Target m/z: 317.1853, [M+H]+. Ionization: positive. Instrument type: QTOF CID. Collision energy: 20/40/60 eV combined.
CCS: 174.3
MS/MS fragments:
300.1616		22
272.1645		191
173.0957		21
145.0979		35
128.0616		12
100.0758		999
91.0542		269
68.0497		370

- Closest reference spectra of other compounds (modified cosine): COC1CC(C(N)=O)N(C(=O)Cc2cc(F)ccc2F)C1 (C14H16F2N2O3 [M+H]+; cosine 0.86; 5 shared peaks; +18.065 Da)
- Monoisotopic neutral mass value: 316.1787
- Possible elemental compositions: C12H25N6O2P (+1.1 ppm), C18H24N2O3 (-2.1 ppm), C11H21FN8O2 (+2.8 ppm), C15H25FN2O4 (-5.7 ppm), C17H29ClO3 (-7.9 ppm); 25 CHNOPSFCl formulas within 10 ppm
- Which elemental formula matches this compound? C18H24N2O3
- Fragment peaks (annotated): 100.0758 C5H10NO+, 91.0542 C7H7+, 68.0497 C4H6N+
- Structure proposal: C1C(CC(=O)N2CC(OC)CC2C(N)=O)CC1c1ccccc1
